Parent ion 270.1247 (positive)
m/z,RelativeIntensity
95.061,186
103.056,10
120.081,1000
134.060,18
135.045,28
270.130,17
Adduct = [M+H-NH3]+
Formula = C15H18N4O2
Groups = amide, benzene ring, pyrazole
Smiles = Cn1cc(CC(=O)NC(C)(C(N)=O)c2ccccc2)cn1
Instrument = Bruker timsTOF Pro 2
Collision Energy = stepped 20/40/60 eV
Ccs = 163.0
